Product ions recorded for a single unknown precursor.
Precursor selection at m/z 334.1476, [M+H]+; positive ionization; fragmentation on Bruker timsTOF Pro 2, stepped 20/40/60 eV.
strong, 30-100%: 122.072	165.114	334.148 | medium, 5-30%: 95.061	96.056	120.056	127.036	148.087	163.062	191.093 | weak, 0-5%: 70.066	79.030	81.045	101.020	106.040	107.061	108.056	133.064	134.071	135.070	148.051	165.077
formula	C16H17F2N5O
smiles	O=C(NCc1ccc(F)c(F)c1)N1CCN(c2cccnn2)CC1
